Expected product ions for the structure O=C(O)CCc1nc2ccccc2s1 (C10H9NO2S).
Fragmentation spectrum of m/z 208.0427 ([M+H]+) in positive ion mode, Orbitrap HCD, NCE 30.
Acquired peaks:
148.021	261
162.037	380
190.032	999
208.043	34
